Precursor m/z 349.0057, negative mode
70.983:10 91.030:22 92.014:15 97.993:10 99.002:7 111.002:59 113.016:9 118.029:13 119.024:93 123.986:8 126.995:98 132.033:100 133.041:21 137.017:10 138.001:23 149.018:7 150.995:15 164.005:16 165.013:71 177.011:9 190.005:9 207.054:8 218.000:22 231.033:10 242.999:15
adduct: [M-H]-
candidate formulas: C15H11ClN2O4S (+0.5 ppm), C12H9ClF6O3 (-4.2 ppm), C12H8FN6O2PS (-6.1 ppm), C9H9F3O11 (+9.4 ppm), C15H10O8S (+9.5 ppm); 144 CHNOPSFCl formulas within 10 ppm
formula: C15H11ClN2O4S
groups: carboxylic acid; amide; benzene ring; thiazole; aryl chloride
smiles: O=C(NCc1nc(C(=O)O)cs1)C1=Cc2cc(Cl)ccc2OC1
instrument: Bruker timsTOF Pro 2
collision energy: 60 eV
ccs: 179.6
